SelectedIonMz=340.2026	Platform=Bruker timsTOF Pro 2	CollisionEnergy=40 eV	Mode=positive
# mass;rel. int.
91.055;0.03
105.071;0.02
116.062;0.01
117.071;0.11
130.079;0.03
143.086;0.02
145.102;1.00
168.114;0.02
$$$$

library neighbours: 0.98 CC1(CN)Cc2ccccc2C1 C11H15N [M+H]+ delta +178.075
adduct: [M+H]+
candidate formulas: C13H25N9S (-0.1 ppm), C20H25N3O2 (+1.9 ppm), C17H29ClF3N (+3.7 ppm), C15H25F4N3O (+5.7 ppm); 29 CHNOPSFCl formulas within 10 ppm
formula: C20H25N3O2
fragments: 145.102 C11H13+, 117.071 C9H9+, 91.055 C7H7+
rdbe: 10
smiles: Cc1noc(C2CCN(C(=O)C3(C)CCCc4ccccc43)CC2)n1
